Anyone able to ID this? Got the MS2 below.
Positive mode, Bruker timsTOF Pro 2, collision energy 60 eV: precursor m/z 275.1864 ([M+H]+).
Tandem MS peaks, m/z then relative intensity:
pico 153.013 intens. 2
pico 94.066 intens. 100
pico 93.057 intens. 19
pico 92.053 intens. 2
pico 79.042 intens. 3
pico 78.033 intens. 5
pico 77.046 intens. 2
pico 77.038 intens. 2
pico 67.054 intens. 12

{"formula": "C15H22N4O", "smiles": "Cn1ccc(CNC2CCCOC2c2nccn2C)c1"}
